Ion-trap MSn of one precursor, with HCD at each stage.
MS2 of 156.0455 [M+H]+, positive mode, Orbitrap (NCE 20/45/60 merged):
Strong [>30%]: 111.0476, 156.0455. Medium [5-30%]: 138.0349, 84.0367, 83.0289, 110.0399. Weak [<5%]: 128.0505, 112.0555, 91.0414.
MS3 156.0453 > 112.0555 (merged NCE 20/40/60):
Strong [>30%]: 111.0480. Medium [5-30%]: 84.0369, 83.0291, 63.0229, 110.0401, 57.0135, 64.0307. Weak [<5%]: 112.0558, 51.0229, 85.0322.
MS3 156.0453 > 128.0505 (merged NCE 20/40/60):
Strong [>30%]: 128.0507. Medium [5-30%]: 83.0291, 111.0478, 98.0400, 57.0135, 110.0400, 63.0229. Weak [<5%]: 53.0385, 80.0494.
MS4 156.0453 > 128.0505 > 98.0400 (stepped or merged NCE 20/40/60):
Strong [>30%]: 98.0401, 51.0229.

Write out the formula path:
C7H7FNO2+ -(CO2)-> C6H7FN+
C7H7FNO2+ -(CO)-> C6H7FNO+ -(CH2O)-> C5H5FN+
1. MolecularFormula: C7H6FNO2
2. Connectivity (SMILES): O=C(O)Cc1cncc(F)c1
